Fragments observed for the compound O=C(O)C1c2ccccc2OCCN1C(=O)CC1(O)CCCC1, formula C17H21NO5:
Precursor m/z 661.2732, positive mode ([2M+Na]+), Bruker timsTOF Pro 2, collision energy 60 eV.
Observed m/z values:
167.069:100 342.132:57[C17H21NNaO5+] 216.065:24[C12H10NO3+] 149.059:9[C9H9O2+] 314.137:9[C16H21NNaO4+] 148.076:7[C9H10NO+] 170.057:4[C9H9NNaO+]
Collision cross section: 249.6
